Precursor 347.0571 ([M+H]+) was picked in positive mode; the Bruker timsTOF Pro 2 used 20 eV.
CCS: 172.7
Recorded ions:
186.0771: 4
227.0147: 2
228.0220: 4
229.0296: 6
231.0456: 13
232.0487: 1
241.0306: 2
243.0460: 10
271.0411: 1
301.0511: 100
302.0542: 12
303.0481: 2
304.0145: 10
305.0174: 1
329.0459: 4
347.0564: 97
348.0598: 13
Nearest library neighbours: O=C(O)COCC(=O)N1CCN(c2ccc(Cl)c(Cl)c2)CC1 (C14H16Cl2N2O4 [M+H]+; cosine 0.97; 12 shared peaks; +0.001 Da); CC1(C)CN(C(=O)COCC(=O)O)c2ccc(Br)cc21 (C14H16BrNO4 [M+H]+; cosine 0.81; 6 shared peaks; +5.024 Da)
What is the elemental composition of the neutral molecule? C14H16Cl2N2O4
Which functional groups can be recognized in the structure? carboxylic acid; amide; aniline nitrogen; benzene ring; piperazine; aryl chloride
Title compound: 2-{2-[4-(2,4-dichlorophenyl)piperazin-1-yl]-2-oxoethoxy}acetic acid
Translate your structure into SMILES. C1CN(c2ccc(Cl)cc2Cl)CCN1C(=O)COCC(=O)O
